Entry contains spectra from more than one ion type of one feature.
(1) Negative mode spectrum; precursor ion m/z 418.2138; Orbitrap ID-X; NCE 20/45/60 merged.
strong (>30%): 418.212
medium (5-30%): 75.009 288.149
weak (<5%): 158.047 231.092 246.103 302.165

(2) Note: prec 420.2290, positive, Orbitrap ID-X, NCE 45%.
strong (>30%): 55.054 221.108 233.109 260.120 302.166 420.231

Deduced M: 419.2211 from 418.2138 as [M-H]-, 419.2217 from 420.2290 as [M+H]+.
{"formula": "C25H29N3O3", "fragments": "from the [M+H]+ precursor, 302.166 C20H20N3+, 260.120 C17H14N3+, 233.109 C16H13N2+, 221.108 C15H13N2+, 55.054 C4H7+", "smiles": "CC(C)N(CCCCOCC(=O)O)c1cnc(-c2ccccc2)c(-c2ccccc2)n1"}
